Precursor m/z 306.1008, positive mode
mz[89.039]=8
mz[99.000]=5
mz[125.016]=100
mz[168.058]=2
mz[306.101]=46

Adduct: [M+H]+
Candidate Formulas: C15H16ClN3O2 (+1.4 ppm), C12H20Cl2F3N (+3.4 ppm), C8H18F3N5S2 (-6.7 ppm), C8H21ClFN5S2 (+8.0 ppm), C11H20N3O3PS (-9.1 ppm); 50 CHNOPSFCl formulas within 10 ppm
Formula: C15H16ClN3O2
Precursor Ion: C15H17ClN3O2+
Diagnostic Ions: 125.016 = chlorobenzyl
Smiles: CCN(Cc1ccccc1Cl)C(=O)c1ccc(=O)n(C)n1
Instrument: Bruker timsTOF Pro 2
Collision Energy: 20/40/60 eV combined
Ccs: 167.2
